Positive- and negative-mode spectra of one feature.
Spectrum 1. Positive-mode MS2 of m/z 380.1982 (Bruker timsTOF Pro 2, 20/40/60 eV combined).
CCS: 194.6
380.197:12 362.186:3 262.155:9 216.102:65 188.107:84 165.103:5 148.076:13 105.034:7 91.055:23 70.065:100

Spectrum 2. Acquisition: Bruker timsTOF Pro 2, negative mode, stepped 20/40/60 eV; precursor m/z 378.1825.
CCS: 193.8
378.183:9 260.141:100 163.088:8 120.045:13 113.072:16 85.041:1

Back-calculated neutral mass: 379.1909 from 380.1982 as [M+H]+; 379.1898 from 378.1825 as [M-H]-.
{"formula": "C22H25N3O3", "fragments": "from the [M-H]- precursor, 260.141 C14H18N3O2-, 163.088 C9H11N2O-, 120.045 C7H6NO-, 113.072 C5H9N2O-", "smiles": "O=C(NCCNC(=O)C1CCCN1C(=O)Cc1ccccc1)c1ccccc1", "name": "N-(2-{[1-(2-phenylacetyl)pyrrolidin-2-yl]formamido}ethyl)benzamide"}
